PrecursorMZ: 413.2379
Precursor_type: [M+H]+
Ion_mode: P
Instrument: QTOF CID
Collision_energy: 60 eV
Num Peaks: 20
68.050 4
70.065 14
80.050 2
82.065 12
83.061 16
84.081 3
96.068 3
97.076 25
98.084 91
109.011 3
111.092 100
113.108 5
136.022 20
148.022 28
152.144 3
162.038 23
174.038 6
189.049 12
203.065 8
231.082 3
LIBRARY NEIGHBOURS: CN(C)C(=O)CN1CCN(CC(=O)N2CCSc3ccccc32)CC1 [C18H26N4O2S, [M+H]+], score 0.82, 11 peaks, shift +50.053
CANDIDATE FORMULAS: C23H38ClO2P (+2.0 ppm), C23H32N4OS (+2.3 ppm), C19H32N4O6 (-3.8 ppm), C21H42Cl2OS (-6.6 ppm); 74 CHNOPSFCl formulas within 10 ppm
FORMULA: C23H32N4OS
FRAGMENTS: 162.038 C9H8NS+; 148.022 C8H6NS+; 111.092 C6H11N2+; 98.084 C5H10N2+; 97.076 C5H9N2+
GROUPS: amide; tertiary amine; benzene ring; piperidine; piperazine; thiazole
SMILES: O=C(CN1CCN(Cc2nc3ccccc3s2)CC1)N1CCCC2CCCCC21
NAME: 2-{4-[(1,3-benzothiazol-2-yl)methyl]piperazin-1-yl}-1-(decahydroquinolin-1-yl)ethan-1-one
